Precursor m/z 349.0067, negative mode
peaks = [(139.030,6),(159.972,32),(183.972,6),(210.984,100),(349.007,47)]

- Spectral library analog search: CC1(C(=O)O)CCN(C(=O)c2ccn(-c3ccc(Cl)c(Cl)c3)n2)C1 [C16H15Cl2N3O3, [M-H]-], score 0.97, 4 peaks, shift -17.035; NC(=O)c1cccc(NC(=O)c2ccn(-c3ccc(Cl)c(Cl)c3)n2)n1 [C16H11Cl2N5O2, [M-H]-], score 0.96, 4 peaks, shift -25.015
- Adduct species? [M-H]-
- How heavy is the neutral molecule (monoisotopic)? 350.0137
- Which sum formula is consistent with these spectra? C15H9Cl2FN4O
- SMILES: O=C(Nc1ccc(F)nc1)c1ccn(-c2ccc(Cl)c(Cl)c2)n1
- Instrument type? Bruker timsTOF Pro 2
- Energy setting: 20/40/60 eV combined
- Collision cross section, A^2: 192.8
